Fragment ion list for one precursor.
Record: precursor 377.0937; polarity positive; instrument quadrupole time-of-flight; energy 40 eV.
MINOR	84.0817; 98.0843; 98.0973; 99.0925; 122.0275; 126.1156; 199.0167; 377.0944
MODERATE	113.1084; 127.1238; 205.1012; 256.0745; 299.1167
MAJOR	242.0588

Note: [M+H]+ assumed; M = 377.0937 - 1.0073 = 376.0864 Da.
Of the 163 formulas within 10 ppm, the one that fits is C15H21ClN2O5S (+1.2 ppm, RDBE 6).
Here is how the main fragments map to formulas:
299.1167 C14H20ClN2O3+, loss of CH2O2S
256.0745 C12H15ClNO3+, loss of C3H7NO2S
242.0588 C11H13ClNO3+, loss of C4H9NO2S
127.1238 C7H15N2+, loss of C8H7ClO5S
113.1084 C6H13N2+, loss of C9H9ClO5S
Fragment-to-structure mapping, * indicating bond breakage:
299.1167 *N1CCN(CCOc2ccc(C(=O)O)cc2Cl)CC1C
127.1238 *CCN1CCN(*)C(C)C1
113.1084 *CN1CCN(*)C(C)C1
Correct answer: CC1CN(CCOc2ccc(C(=O)O)cc2Cl)CCN1S(C)(=O)=O with formula C15H21ClN2O5S
